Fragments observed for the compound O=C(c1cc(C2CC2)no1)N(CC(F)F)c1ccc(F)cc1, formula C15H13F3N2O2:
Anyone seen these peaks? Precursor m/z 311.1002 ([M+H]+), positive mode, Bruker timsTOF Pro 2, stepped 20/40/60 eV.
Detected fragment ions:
#Peak m/z	Abundance	Ion
80.050	0.06
95.030	0.11	C6H4F+
108.045	0.29	C6H6NO+
109.033	0.08	C6H4FN+
122.041	0.07	C7H5FN+
124.056	0.27
127.036	0.24
134.041	0.09
135.048	0.04	C8H6FN+
136.044	0.05
137.028	0.17
148.056	0.03
154.047	0.18
162.035	0.04	C9H5FNO+
174.053	0.27	C8H7F3N+
182.042	0.04	C9H6F2NO+
202.048	0.52	C9H7F3NO+
244.059	0.06
283.106	0.05	C14H14F3N2O+
311.101	1.00	C15H14F3N2O2+
CCS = 167.5
